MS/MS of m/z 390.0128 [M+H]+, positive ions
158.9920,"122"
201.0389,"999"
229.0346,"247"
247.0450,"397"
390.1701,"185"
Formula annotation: C16H14Cl2FNO3S. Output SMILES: O=C(CCCS(=O)(=O)c1ccc(F)cc1)Nc1cccc(Cl)c1Cl. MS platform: Orbitrap ID-X. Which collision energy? NCE 30%.
